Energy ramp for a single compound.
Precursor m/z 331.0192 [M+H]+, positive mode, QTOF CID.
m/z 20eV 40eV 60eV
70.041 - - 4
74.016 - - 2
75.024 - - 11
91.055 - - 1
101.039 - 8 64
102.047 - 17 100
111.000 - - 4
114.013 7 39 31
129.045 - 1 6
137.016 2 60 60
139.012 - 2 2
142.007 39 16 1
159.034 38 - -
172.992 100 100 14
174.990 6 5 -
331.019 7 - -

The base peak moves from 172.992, C8H7Cl2+, at the lowest energy to 102.047, C8H6+, at the highest.
1. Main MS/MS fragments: 172.992 C8H7Cl2+; 159.034 C4H7N4OS+; 142.007 C4H4N3OS+; 137.016 C8H6Cl+; 114.013 C3H4N3S+; 102.047 C8H6+; 101.039 C8H5+; 75.024 C6H3+
2. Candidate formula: C12H12Cl2N4OS
3. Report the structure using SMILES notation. c1(SCC(=O)NC(C)c2ccc(Cl)cc2Cl)nnc[nH]1
4. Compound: N-[1-(2,4-dichlorophenyl)ethyl]-2-(4H-1,2,4-triazol-3-ylsulfanyl)acetamide
